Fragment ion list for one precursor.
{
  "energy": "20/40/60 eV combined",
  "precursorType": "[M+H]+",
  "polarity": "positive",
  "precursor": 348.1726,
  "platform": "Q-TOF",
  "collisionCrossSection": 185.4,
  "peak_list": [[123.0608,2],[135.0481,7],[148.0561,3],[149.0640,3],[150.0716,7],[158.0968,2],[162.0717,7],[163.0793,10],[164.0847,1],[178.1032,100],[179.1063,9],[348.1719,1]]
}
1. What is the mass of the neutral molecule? 347.1645
2. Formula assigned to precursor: C18H23FN3O3+
3. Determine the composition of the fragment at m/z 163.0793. C10H10FN+
4. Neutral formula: C18H22FN3O3
5. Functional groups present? methoxy, aniline nitrogen, benzene ring, aryl fluoride
6. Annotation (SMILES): c1(C2(OC)CCOC2)nnc(CN2CCCc3ccc(C)c(F)c32)o1
